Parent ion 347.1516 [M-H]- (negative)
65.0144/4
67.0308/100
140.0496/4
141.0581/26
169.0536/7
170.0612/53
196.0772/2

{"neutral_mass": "348.1586", "formula": "C20H20N4O2", "fragments": "170.0612 C11H8NO-, 141.0581 C10H7N-, 140.0496 C10H6N-, 67.0308 C3H3N2-, 65.0144 C3HN2-", "smiles": "O=C(c1ccc(-c2ccccc2)[nH]c1=O)N1CCCC(n2cccn2)C1", "instrument": "Bruker timsTOF Pro 2", "collision_energy": "60 eV", "ccs": "186.7"}
